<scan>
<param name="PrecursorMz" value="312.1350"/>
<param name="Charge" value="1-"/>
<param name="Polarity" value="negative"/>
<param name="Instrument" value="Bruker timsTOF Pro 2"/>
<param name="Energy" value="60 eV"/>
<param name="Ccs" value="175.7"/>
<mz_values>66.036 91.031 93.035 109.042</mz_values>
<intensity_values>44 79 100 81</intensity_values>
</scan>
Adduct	[M-H]-
Formula	C17H19N3O3
Precursor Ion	C17H18N3O3-
Fragments	109.042 C5H5N2O-, 93.035 C6H5O-, 91.031 C5H3N2-, 66.036 C4H4N-
Smiles	O=C(NC1CC(=O)N(CCOc2ccccc2)C1)c1ccc[nH]1
